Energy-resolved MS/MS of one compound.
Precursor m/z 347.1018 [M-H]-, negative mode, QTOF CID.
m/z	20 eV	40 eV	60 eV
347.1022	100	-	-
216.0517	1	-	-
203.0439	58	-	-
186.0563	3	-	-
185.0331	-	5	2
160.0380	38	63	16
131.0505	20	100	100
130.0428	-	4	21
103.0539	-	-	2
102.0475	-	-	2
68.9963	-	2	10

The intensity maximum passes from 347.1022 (C18H14F3N2O2-) at low energy to 131.0505 (C9H7O-) at high energy.
Fragments: 203.0439 C8H6F3N2O-, 160.0380 C7H5F3N-, 131.0505 C9H7O-, 130.0428 C9H6O-
Formula: C18H15F3N2O2
Smiles: Cc1nc(C(F)(F)F)ccc1C(=O)NCCc1cc2ccccc2o1
Name: N-[2-(1-benzofuran-2-yl)ethyl]-2-methyl-6-(trifluoromethyl)pyridine-3-carboxamide
